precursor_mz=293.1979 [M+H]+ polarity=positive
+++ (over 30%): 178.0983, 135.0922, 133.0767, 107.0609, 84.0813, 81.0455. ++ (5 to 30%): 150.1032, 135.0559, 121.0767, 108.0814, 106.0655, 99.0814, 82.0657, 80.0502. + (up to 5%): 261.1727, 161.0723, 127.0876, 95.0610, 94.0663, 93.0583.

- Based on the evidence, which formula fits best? C15H24N4O2
- Give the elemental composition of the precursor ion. C15H25N4O2+
- Fragment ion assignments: 178.0983 C9H12N3O+; 133.0767 C8H9N2+; 107.0609 C6H7N2+; 84.0813 C5H10N+; 81.0455 C4H5N2+
- Canonical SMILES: COCC(NC(=O)N1CCCCC1c1cn[nH]c1)C1CC1
- Which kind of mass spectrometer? Bruker timsTOF Pro 2
- Collision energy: 40 eV
- CCS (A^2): 167.7
